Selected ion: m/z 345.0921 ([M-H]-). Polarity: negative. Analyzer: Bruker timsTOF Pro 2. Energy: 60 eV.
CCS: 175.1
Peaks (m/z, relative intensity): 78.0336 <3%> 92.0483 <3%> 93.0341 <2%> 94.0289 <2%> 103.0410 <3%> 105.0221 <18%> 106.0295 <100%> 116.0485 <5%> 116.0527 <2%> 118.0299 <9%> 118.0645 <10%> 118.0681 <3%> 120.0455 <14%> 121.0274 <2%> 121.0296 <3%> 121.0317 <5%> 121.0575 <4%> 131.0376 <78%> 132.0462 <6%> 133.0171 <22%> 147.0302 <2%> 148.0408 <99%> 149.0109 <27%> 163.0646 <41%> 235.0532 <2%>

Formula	C17H18N2O4S
Name	N-[4-(2,3-dihydro-1H-indole-1-sulfonyl)-2-methoxyphenyl]acetamide
Smiles	COc1cc(S(=O)(=O)N2CCc3ccccc32)ccc1NC(C)=O
